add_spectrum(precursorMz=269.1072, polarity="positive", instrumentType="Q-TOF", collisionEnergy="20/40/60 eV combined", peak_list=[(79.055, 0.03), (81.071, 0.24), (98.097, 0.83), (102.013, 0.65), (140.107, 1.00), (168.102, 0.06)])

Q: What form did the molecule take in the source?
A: [M+H]+
Q: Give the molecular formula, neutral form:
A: C11H16N4O2S
Q: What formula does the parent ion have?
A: C11H17N4O2S+
Q: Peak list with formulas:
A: 168.102 C9H14NO2+; 140.107 C8H14NO+; 102.013 C2H4N3S+; 98.097 C6H12N+; 81.071 C6H9+
Q: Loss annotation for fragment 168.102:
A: C2H3N3S
Q: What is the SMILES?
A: CC(=O)NC(C(=O)Nc1nncs1)C1CCCC1
